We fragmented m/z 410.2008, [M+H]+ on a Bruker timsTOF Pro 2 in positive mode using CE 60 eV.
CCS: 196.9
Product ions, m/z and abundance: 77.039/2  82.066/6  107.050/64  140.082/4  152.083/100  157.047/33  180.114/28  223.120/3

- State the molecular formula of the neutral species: C19H25F2N5O3
- Structure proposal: CN(Cc1ccc(OC(F)F)cc1)C(=O)NCCCn1nc2n(c1=O)CCCC2
